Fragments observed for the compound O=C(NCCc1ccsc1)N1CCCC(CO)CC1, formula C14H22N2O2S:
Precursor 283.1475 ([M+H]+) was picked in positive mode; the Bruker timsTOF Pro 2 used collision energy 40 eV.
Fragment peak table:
[67.054, 207]
[70.065, 255]
[83.086, 406]
[95.086, 644]
[111.027, 602]
[112.113, 999]
[130.123, 989]
[138.092, 222]
